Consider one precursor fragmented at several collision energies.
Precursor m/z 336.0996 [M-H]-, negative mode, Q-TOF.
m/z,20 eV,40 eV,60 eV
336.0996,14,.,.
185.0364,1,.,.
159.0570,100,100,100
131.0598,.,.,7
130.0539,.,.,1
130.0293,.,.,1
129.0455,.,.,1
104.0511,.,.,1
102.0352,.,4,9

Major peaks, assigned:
159.0570 C9H7N2O-
What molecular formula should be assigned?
C18H15N3O4
Give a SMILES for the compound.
C(C(=O)Nc1ccc2c(c1)OCCO2)c1n[nH]c(=O)c2ccccc12
Proper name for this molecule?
N-(2,3-dihydro-1,4-benzodioxin-6-yl)-2-(4-oxo-3,4-dihydrophthalazin-1-yl)acetamide
